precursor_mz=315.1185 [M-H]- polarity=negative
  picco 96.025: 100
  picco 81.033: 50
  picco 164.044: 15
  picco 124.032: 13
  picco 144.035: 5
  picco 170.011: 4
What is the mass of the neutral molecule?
316.1259
From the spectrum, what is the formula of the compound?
C12H15F3N6O
Peak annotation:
164.044 C5H5F3N3-, 124.032 C5H3FN3-
To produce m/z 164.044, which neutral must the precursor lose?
C7H9N3O
How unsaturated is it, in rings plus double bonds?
7
Structure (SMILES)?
Cc1nn(C)c(C)c1NC(=O)Nc1ccn(CC(F)(F)F)n1
Compound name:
1-[1-(2,2,2-trifluoroethyl)-1H-pyrazol-3-yl]-3-(1,3,5-trimethyl-1H-pyrazol-4-yl)urea
Instrument:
Bruker timsTOF Pro 2
Collision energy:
40 eV
CCS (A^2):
177.0
